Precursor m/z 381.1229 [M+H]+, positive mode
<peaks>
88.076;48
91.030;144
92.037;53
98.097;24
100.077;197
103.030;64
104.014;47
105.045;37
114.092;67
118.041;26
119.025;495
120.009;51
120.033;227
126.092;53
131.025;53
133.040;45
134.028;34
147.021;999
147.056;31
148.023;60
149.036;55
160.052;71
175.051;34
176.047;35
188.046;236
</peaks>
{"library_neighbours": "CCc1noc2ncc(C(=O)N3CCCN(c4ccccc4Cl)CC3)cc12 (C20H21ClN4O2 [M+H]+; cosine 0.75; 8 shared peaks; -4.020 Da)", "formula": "C16H20N4O5S", "smiles": "C1C(S(=O)(=O)N2CCOCC2)CN1C(=O)c1cnc2onc(CC)c2c1", "name": "4-[(1-{3-ethyl-[1,2]oxazolo[5,4-b]pyridine-5-carbonyl}azetidin-3-yl)sulfonyl]morpholine", "instrument": "Bruker timsTOF Pro 2", "collision_energy": "60 eV", "ccs": "193.9"}
